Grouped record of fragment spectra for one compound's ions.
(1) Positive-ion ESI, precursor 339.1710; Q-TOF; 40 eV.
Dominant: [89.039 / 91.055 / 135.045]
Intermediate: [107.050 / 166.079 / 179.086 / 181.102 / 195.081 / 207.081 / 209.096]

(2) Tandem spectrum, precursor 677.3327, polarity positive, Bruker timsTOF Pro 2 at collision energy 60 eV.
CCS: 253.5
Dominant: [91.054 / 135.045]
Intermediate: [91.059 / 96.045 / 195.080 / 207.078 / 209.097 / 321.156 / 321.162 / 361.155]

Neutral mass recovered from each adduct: 338.1637 from 339.1710 as [M+H]+; 338.1627 from 677.3327 as [2M+H]+.
Based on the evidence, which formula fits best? C20H22N2O3. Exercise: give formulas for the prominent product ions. from the [M+H]+ precursor, 135.045 C8H7O2+; 107.050 C7H7O+; 91.055 C7H7+; 89.039 C7H5+. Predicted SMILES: O=C(NCC1CC(=O)N(Cc2ccccc2)C1)c1cccc(CO)c1.
